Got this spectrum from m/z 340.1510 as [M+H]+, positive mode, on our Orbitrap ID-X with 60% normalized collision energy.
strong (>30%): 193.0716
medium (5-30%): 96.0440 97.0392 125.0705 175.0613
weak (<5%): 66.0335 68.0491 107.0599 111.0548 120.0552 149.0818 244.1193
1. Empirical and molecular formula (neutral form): C16H17N7O2
2. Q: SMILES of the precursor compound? Cc1cc(C)n2nc(C(=O)N3CCC(Oc4ncccn4)C3)nc2n1
